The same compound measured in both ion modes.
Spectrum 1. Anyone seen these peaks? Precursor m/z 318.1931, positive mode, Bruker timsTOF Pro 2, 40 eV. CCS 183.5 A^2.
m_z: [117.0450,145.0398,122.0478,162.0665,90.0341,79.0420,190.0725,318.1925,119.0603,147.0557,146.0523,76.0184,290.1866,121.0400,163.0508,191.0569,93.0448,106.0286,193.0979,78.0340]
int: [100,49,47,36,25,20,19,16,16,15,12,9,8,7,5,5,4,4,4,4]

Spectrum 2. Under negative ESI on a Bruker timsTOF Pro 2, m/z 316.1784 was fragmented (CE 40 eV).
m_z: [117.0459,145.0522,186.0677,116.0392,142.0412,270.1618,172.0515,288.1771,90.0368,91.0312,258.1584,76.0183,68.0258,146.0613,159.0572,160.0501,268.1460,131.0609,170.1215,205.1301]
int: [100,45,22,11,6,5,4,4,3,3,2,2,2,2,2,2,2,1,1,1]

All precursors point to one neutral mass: 317.1858 from 318.1931 as [M+H]+; 317.1857 from 316.1784 as [M-H]-.
Q: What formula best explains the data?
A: C16H23N5O2
Q: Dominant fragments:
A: from the [M+H]+ precursor, 190.0725 C8H8N5O+; 145.0398 C8H5N2O+; 117.0450 C7H5N2+; 90.0341 C6H4N+; 79.0420 C5H5N+
Q: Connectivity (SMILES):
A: CC(C)(C)CCC(CO)NC(=O)c1cncc(-n2ccnn2)c1
